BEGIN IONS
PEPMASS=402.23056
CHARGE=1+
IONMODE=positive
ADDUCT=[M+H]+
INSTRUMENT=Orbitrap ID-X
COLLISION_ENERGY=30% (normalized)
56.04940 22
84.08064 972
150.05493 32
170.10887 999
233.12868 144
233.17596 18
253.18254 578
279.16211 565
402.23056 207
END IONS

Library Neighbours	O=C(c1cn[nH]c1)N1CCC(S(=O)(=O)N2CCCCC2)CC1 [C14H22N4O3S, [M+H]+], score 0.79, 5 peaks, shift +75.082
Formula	C21H28FN5O2
Fragments	279.16211 C14H20FN4O+, 253.18254 C13H22FN4+, 233.12868 C13H17N2O2+, 170.10887 C8H13FN3+, 84.08064 C5H10N+
Groups	methoxy; urea; benzene ring; piperidine; pyrimidine; aryl fluoride
Smiles	COc1cccc(NC(=O)N2CCCC(N(C)c3ncnc(C(C)C)c3F)C2)c1
